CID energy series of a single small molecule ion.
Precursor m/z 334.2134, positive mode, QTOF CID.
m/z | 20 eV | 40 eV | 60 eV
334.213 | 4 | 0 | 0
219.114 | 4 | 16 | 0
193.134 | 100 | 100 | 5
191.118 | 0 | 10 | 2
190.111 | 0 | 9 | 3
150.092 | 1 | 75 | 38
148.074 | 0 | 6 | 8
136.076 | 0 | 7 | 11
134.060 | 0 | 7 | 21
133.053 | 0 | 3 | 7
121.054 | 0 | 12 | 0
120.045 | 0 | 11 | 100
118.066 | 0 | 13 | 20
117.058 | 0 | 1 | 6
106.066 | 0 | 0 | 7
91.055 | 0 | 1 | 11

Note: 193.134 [C11H17N2O+] is the top peak at low CE, replaced by 120.045 [C7H6NO+] once the energy is high.
Adduct: [M+H]+
Fragments: 219.114 C12H15N2O2+; 193.134 C11H17N2O+; 191.118 C11H15N2O+; 150.092 C9H12NO+; 136.076 C8H10NO+; 134.060 C8H8NO+; 121.054 C7H7NO+; 120.045 C7H6NO+
Formula: C18H27N3O3
Smiles: COc1ccccc1N1CCN(C(=O)NC(C)C2CCCO2)CC1
